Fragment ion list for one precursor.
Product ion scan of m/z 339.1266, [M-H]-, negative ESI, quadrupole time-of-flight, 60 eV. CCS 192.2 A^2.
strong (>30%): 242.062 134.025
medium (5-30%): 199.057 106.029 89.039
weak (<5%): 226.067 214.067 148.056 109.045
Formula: C18H17FN4O2
Smiles: O=C(Nc1cccc(OCCn2cncn2)c1)c1ccc(C)c(F)c1
